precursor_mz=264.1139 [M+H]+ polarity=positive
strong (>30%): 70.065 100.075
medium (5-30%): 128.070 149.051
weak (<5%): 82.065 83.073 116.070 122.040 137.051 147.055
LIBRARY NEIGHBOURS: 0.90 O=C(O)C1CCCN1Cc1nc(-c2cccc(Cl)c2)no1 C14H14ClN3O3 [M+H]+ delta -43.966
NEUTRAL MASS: 263.1070
FORMULA: C13H14FN3O2
FRAGMENTS: 149.051 C8H6FN2+; 137.051 C7H6FN2+; 128.070 C6H10NO2+; 100.075 C5H10NO+; 70.065 C4H8N+
GROUPS: carboxylic acid; tertiary amine; benzene ring; pyrrolidine; imidazole; aryl fluoride
SMILES: O=C(O)C1CCCN1Cc1nc2c(F)cccc2[nH]1
INSTRUMENT: Orbitrap ID-X
COLLISION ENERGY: NCE 60%
